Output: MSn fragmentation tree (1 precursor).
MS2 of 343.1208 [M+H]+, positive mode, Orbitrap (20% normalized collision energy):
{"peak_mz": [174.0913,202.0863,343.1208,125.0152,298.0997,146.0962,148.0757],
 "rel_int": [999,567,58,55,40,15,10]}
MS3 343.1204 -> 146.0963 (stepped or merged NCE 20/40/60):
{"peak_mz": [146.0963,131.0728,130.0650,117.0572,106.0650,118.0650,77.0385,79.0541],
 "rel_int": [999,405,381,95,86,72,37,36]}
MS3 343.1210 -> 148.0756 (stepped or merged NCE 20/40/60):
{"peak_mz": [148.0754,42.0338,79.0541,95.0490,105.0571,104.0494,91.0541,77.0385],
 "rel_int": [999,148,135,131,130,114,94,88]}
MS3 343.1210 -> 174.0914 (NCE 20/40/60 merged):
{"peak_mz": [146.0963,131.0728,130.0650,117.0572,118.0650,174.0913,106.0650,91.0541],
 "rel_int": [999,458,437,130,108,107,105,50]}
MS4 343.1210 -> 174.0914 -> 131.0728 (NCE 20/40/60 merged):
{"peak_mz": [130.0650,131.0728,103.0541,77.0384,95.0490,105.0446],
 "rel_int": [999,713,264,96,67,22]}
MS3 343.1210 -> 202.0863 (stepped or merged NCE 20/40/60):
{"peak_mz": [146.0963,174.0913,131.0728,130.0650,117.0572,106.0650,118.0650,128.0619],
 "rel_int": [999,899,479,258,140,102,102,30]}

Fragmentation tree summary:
C19H20ClN2O2+ -(C9H8ClNO2)-> C10H12N+
C19H20ClN2O2+ -(C10H10ClNO)-> C9H10NO+
C19H20ClN2O2+ -(C8H8ClNO)-> C11H12NO+ -(C2H3O)-> C9H9N+
C19H20ClN2O2+ -(C7H8ClN)-> C12H12NO2+
FORMULA	C19H19ClN2O2
SMILES	CC1(C)C(=O)N(CC(=O)NCc2ccccc2Cl)c2ccccc21
NAME	N-[(2-CHLOROPHENYL)METHYL]-2-(3,3-DIMETHYL-2-OXO-2,3-DIHYDRO-1H-INDOL-1-YL)ACETAMIDE
